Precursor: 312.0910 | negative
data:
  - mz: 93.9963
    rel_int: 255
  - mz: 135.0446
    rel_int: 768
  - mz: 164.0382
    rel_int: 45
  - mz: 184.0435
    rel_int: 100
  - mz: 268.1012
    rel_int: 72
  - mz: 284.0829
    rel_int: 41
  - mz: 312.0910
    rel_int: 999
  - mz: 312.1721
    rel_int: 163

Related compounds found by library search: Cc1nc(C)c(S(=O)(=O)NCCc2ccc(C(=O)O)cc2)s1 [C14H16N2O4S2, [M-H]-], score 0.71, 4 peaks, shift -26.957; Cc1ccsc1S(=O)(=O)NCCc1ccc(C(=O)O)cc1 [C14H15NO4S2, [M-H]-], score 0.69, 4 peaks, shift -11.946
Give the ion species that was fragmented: [M-H]-
Formula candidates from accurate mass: C12H21F2NO2S2 (+0.3 ppm), C14H19NO5S (-0.4 ppm), C9H17ClF5N3O (+0.8 ppm); 22 CHNOPSFCl formulas within 5 ppm
Q: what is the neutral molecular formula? C14H19NO5S
Any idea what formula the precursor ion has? C14H18NO5S-
Annotated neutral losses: CO2 (carbon dioxide) to 268.1012
Propose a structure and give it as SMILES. O=C(O)c1ccc(CCNS(=O)(=O)CC2CCCO2)cc1
Instrument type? Orbitrap ID-X
Collision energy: NCE 20%
